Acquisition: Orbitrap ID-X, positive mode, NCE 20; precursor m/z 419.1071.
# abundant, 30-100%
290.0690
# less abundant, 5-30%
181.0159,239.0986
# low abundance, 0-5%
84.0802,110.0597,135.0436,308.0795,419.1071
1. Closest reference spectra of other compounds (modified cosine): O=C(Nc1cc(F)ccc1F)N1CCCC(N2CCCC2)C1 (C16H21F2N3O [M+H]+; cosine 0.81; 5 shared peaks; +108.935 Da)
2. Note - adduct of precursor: [M+H]+
3. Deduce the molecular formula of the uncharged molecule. C20H17ClF2N4O2
4. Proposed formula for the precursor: C20H18ClF2N4O2+
5. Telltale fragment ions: 84.0802 = tetrahydropyridinium (piperidine type)
6. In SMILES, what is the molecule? c1cc(Cl)cc2ncn(C3CCN(C(=O)Nc4ccc(F)cc4F)CC3)c(=O)c12
7. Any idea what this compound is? 4-(7-CHLORO-4-OXO-3,4-DIHYDROQUINAZOLIN-3-YL)-N-(2,4-DIFLUOROPHENYL)PIPERIDINE-1-CARBOXAMIDE
